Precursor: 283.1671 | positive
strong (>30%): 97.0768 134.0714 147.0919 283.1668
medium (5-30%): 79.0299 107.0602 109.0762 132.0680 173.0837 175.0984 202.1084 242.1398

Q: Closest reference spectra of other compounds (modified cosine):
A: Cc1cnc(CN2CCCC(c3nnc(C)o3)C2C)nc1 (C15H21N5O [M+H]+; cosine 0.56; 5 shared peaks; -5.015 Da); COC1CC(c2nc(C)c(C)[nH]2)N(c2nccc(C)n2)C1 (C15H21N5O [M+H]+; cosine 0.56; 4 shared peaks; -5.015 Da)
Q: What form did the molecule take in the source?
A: [M+H]+
Q: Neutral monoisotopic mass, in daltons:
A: 282.1593
Q: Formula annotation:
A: C15H18N6
Q: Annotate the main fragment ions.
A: 242.1398 C13H16N5+, 147.0919 C9H11N2+, 134.0714 C7H8N3+, 132.0680 C8H8N2+, 97.0768 C5H9N2+
Q: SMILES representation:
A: c1cc(-n2nc(C)cc2C)nnc1N1CCC(C#N)CC1
Q: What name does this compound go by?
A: 1-[6-(3,5-dimethyl-1H-pyrazol-1-yl)pyridazin-3-yl]piperidine-4-carbonitrile
Q: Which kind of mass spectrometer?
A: Bruker timsTOF Pro 2
Q: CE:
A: 40 eV
Q: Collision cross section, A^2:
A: 174.3
